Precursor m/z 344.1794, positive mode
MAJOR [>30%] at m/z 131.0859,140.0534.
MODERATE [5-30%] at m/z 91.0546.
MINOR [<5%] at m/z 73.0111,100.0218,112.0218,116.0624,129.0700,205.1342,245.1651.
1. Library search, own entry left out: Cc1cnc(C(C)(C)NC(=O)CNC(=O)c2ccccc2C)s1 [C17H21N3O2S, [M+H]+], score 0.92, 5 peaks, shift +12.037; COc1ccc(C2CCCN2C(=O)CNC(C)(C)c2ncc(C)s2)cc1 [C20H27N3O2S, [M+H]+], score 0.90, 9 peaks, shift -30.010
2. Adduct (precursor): [M+H]+
3. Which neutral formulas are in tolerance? C13H24F3N3O4 (+0.7 ppm), C19H25N3OS (+0.8 ppm), C12H22FN9S (+5.3 ppm), C15H31ClFNO2S (-7.8 ppm); 43 CHNOPSFCl formulas within 10 ppm
4. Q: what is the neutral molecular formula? C19H25N3OS
5. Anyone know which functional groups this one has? amide, secondary amine, benzene ring, thiazole
6. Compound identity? N-[cyclopropyl(phenyl)methyl]-2-{[2-(4-methyl-1,3-thiazol-2-yl)propan-2-yl]amino}acetamide
7. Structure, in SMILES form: Cc1csc(C(C)(C)NCC(=O)NC(c2ccccc2)C2CC2)n1
8. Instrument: Bruker timsTOF Pro 2
9. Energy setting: 20/40/60 eV combined
10. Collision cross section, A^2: 185.9
